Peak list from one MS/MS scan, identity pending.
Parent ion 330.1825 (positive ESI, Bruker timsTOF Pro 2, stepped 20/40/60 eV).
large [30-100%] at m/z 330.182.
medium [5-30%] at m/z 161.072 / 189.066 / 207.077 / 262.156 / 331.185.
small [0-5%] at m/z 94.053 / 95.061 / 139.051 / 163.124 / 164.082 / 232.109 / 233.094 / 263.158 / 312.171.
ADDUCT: [M+H]+
FORMULA: C18H23N3O3
SMILES: CC1(C2CC2)CN(C(=O)c2ccnc(NC(=O)C3CC3)c2)CCO1
